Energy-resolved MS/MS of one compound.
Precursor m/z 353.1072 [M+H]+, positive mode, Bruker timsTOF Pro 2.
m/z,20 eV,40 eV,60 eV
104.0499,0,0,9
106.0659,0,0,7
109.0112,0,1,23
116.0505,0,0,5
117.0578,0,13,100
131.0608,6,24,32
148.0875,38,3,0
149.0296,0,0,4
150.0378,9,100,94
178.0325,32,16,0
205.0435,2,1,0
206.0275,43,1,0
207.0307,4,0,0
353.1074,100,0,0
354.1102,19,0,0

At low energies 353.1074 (C18H17N4O2S+) dominates the spectrum; 117.0578 (C8H7N+) does so at high energies.
Fragment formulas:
206.0275 C10H8NO2S+; 178.0325 C9H8NOS+; 150.0378 C8H8NS+; 148.0875 C8H10N3+; 131.0608 C8H7N2+; 117.0578 C8H7N+; 109.0112 C6H5S+
What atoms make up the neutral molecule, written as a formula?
C18H16N4O2S
Proposed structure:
O=C1CSc2ccccc2N1CC(=O)NCc1nc2ccccc2[nH]1
